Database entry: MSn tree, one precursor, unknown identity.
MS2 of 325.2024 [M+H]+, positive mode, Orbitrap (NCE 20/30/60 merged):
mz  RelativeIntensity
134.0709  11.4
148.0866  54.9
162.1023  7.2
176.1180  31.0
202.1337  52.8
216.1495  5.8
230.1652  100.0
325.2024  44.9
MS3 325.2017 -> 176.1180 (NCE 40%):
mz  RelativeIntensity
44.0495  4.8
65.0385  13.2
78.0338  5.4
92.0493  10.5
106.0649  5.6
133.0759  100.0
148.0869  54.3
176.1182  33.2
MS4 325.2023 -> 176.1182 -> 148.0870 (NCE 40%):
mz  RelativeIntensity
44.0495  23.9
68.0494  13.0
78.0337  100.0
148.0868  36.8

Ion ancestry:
C19H25N4O+ -(C9H11NO)-> C10H14N3+ -(C2H4)-> C8H10N3+
Q: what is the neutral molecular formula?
C19H24N4O
Any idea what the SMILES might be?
c1cc(OCC2CCCN(c3cc(C4CCC4)ncn3)C2)ccn1
